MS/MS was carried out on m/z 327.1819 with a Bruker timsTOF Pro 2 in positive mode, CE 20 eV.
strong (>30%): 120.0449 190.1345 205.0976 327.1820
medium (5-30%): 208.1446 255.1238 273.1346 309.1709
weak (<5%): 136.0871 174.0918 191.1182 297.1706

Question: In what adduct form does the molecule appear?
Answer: [M+H]+
Question: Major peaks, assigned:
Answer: 205.0976 C11H13N2O2+, 190.1345 C11H16N3+, 120.0449 C7H6NO+
Question: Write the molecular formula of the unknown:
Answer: C18H22N4O2
Question: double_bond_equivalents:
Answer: 10
Question: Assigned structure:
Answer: Cc1ccncc1C(=O)NC1CCOC1c1cnn(CC2CC2)c1
